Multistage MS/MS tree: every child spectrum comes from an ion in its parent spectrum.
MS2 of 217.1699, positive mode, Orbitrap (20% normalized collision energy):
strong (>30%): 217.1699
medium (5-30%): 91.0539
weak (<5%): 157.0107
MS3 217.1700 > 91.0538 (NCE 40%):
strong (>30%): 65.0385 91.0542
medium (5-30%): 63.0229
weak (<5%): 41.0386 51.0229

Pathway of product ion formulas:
C14H21N2+ -(C7H14N2)-> C7H7+
{"adduct": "[M+H]+", "formula": "C14H20N2", "smiles": "c1ccccc1CN1CCC2(CC1)CNC2"}
